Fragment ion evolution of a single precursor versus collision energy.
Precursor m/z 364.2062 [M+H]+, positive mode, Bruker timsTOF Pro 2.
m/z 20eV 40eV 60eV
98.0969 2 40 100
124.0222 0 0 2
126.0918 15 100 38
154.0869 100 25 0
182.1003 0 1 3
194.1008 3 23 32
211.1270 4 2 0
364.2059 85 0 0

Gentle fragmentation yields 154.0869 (C8H12NO2+) as the main ion, while stronger fragmentation makes 98.0969 (C6H12N+) the main ion.
Which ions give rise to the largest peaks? 194.1008 C11H16NS+; 154.0869 C8H12NO2+; 126.0918 C7H12NO+; 98.0969 C6H12N+
What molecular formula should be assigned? C19H29N3O2S
What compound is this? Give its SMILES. O=C(CN1CCCCCC1=O)NCCc1nc(C2CCCCC2)cs1
